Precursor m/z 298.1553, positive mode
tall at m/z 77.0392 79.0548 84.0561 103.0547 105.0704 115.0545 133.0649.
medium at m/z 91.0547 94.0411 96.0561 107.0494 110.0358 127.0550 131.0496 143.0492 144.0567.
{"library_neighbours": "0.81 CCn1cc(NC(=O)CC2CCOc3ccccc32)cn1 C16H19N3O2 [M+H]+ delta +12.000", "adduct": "[M+H]+", "formula": "C17H19N3O2", "fragments": "133.0649 C9H9O+, 115.0545 C9H7+, 105.0704 C8H9+, 103.0547 C8H7+, 96.0561 C4H6N3+, 84.0561 C3H6N3+, 79.0548 C6H7+, 77.0392 C6H5+", "diagnostic_ions": "77.0392 = phenyl", "smiles": "C1(c2cccc(O)c2)CC1C(=O)Nc1ccnn1C1CCC1", "instrument": "Bruker timsTOF Pro 2", "collision_energy": "60 eV", "ccs": "180.2"}
